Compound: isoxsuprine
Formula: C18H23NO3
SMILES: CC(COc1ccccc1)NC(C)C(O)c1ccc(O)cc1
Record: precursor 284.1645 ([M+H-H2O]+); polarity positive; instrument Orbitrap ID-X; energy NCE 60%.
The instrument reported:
107.0487:999[C7H7O+] 95.0487:471[C6H7O+] 105.0695:467[C8H9+] 79.0538:323[C6H7+] 133.0644:176[C9H9O+] 77.0381:94[C6H5+] 108.0565:60[C7H8O+] 91.0538:54[C7H7+] 103.0538:53[C8H7+] 149.0832:52[C9H11NO+] 56.0492:51[C3H6N+] 150.0910:49[C9H12NO+] 135.0676:49[C8H9NO+] 115.0540:48[C9H7+] 210.0911:42 41.0384:37[C3H5+] 135.0802:35[C9H11O+] 121.0642:34[C8H9O+] 55.0175:32[C3H3O+]
